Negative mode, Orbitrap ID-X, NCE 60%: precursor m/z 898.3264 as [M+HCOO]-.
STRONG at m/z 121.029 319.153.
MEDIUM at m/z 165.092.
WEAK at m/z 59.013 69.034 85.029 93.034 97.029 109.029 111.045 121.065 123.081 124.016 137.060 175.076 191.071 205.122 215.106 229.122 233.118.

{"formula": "C47H51NO14"}
